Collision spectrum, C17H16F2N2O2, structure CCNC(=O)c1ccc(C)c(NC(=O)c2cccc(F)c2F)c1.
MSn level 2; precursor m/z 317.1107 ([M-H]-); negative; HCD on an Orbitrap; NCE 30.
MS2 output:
41.998 3
93.014 2
106.066 26
113.021 49
132.045 28
203.083 100
